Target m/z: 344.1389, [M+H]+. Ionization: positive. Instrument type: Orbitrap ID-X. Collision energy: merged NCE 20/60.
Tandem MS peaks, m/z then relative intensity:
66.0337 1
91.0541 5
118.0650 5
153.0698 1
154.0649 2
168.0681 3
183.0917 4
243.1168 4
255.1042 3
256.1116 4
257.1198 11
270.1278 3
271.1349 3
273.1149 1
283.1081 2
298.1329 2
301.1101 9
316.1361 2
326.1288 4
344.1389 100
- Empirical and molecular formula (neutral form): C21H17N3O2
- Structural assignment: Cc1ccc(-c2cc(C(=O)O)c3c(-c4ccc(C)cc4)[nH]nc3n2)cc1
